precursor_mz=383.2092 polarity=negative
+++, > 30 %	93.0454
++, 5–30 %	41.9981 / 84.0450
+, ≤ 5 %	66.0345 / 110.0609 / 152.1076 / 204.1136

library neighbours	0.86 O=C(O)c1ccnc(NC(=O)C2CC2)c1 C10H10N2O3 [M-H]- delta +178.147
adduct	[M-H]-
formula	C21H28N4O3
smiles	c1ccnc(NC(=O)C2CCN(C(=O)C3CCN(C(=O)C4CC4)CC3)CC2)c1
instrument	Orbitrap ID-X
collision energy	60% (normalized)
